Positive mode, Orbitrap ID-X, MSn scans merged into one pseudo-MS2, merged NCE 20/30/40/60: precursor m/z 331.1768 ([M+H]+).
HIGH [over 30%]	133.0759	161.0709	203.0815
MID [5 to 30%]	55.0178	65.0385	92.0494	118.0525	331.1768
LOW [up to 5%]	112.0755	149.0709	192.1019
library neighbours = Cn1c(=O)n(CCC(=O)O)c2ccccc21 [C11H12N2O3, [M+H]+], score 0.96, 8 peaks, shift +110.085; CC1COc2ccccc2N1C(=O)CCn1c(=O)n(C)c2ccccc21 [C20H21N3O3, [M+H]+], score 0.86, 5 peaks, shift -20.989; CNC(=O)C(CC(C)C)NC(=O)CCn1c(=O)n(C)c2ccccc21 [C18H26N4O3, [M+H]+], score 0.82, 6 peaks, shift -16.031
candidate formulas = C9H24ClFN8O2 (+0.1 ppm), C16H30Cl2F2 (+0.8 ppm), C17H22N4O3 (+1.0 ppm), C12H25F3N4OS (-1.8 ppm), C15H27N2O4P (-4.0 ppm); 20 CHNOPSFCl formulas within 5 ppm
formula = C17H22N4O3
fragments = 203.0815 C11H11N2O2+, 161.0709 C9H9N2O+, 133.0759 C8H9N2+
smiles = Cn1c(=O)n(CCC(=O)N2CCCC(C(N)=O)C2)c2ccccc21
